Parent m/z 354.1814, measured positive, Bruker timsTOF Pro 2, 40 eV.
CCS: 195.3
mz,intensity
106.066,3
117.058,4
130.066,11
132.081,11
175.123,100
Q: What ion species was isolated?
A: [M+H]+
Q: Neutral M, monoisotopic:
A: 353.1739
Q: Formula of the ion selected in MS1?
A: C20H24N3O3+
Q: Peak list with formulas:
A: 175.123 C11H15N2+; 132.081 C9H10N+; 130.066 C9H8N+
Q: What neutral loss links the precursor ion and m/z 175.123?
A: C9H9NO3
Q: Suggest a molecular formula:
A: C20H23N3O3
Q: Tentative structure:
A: CC(C(=O)NCc1ccc(C(=O)O)cc1)N1CCC(c2cccnc2)C1
